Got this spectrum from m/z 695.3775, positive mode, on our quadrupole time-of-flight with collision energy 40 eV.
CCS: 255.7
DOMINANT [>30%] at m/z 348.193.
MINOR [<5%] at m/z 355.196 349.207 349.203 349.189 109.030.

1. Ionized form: [2M+H]+
2. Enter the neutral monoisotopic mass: 347.1845
3. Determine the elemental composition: C18H25N3O4
4. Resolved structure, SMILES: Cc1cocc1C(=O)N1CC(NC(=O)C2(C)CNC(=O)C2)C(C)(C)C1
